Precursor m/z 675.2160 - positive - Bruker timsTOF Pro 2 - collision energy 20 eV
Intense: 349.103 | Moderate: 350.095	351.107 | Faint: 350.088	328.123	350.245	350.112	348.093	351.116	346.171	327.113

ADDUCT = [2M+Na]+
NEUTRAL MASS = 326.1127
FORMULA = C15H14N6O3
FRAGMENTS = 349.103 C15H14N6NaO3+
